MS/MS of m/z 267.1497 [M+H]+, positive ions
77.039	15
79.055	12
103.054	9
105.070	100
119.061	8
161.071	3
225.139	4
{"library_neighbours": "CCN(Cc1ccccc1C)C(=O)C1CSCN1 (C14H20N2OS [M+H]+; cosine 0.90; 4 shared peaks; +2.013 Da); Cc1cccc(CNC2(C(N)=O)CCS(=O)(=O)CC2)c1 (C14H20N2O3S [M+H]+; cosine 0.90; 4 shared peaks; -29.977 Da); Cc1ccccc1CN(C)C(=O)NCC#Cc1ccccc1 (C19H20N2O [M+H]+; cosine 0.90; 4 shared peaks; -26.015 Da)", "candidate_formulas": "C17H18N2O (+1.9 ppm), C7H16F2N8O (+3.4 ppm), C9H22N4O3S (+4.4 ppm), C7H19FN8S (-5.0 ppm), C12H24FO3P (-8.6 ppm); 13 CHNOPSFCl formulas within 10 ppm", "formula": "C17H18N2O", "smiles": "Cc1cccc(CN2CCC(=O)Nc3ccccc32)c1", "instrument": "Bruker timsTOF Pro 2", "collision_energy": "stepped 20/40/60 eV", "ccs": "162.0"}
